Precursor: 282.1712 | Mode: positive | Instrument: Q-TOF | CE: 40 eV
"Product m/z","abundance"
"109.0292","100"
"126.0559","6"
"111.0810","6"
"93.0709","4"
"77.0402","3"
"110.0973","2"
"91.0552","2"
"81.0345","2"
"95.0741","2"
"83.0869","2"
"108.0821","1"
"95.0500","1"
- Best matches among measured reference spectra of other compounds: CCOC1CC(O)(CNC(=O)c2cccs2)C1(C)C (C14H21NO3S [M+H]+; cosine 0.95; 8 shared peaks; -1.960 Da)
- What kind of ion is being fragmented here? [M+H]+
- Which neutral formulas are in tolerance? C16H19N5 (-0.4 ppm), C15H23NO4 (+4.3 ppm), C10H21F2N5O2 (-8.6 ppm), C8H20FN7O3 (+9.8 ppm); 14 CHNOPSFCl formulas within 10 ppm
- Elemental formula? C15H23NO4
- State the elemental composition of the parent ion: C15H24NO4+
- Structure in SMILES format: CCOC1CC(CO)(NC(=O)c2occc2C)C1(C)C
